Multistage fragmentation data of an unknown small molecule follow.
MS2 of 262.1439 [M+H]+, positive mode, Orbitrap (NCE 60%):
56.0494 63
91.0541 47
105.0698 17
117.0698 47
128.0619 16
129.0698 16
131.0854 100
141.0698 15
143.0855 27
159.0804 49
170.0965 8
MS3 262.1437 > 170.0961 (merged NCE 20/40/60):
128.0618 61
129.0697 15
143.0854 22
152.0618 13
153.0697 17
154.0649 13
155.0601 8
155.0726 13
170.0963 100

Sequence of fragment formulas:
C15H20NO3+ -(C3H8O3)-> C12H12N+
Question: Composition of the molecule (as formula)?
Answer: C15H19NO3
Question: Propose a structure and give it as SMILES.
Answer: CCOC(=O)CN1C(=O)CC(c2ccccc2)C1C
